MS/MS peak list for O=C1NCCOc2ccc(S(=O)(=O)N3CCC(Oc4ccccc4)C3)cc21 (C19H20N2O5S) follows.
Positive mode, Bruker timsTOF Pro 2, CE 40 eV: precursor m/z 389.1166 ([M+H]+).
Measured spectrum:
S (above 30% of base peak): m/z 162.0556 [C9H8NO2+]
M (5-30%): m/z 134.0607 [C8H8NO+]; 226.0168 [C9H8NO4S+]; 106.0657 [C7H8N+]; 178.0503
W (below 5%): m/z 109.0293; 68.0495 [C4H6N+]; 120.0446 [C7H6NO+]
Ion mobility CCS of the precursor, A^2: 185.4
